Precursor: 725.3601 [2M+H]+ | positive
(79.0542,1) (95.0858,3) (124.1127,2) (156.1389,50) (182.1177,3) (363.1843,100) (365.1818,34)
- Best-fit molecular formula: C20H27ClN2O2
- Molecule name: 3-cyclobutyl-3-(methoxymethyl)-N-[(1r,3r)-3-(3-chlorophenyl)cyclobutyl]azetidine-1-carboxamide
- Proposed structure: c1c(Cl)cccc1C1CC(NC(=O)N2CC(COC)(C3CCC3)C2)C1
- Which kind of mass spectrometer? Bruker timsTOF Pro 2
- CE: stepped 20/40/60 eV
- CCS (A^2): 279.3
